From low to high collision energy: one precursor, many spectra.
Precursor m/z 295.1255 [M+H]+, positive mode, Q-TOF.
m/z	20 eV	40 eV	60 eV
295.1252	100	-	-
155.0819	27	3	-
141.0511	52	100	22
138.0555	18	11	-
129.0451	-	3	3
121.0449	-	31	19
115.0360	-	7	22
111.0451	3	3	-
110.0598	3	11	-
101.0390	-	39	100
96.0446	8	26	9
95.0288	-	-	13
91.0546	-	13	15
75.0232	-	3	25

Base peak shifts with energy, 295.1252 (C15H17F2N2O2+) first, then 101.0390 (C8H5+) at the top of the ramp.
FORMULA: C15H16F2N2O2
SMILES: CCc1noc(C)c1C(=O)NC(C)c1ccc(F)c(F)c1
